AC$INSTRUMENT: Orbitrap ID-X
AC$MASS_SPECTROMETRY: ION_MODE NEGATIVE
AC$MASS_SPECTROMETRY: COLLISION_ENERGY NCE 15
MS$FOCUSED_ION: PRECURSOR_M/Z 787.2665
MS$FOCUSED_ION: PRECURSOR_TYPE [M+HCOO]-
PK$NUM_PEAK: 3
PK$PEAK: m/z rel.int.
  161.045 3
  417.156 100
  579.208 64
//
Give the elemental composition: C34H46O18
Which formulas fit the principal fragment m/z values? 579.208 C28H35O13-, 417.156 C22H25O8-, 161.045 C6H9O5-
From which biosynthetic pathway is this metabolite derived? Shikimates and Phenylpropanoids > Lignans
What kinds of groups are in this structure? alcohol, methoxy, glycoside, benzene ring
Compound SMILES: COc1cc(C2OCC3C(c4cc(OC)c(OC5OC(CO)C(O)C(O)C5O)c(OC)c4)OCC23)cc(OC)c1OC1OC(CO)C(O)C(O)C1O
Title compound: Liriodendrin
Which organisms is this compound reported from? Eleutherococcus senticosus, Viscum album, Kalopanax septemlobus, Sargentodoxa cuneata, among others
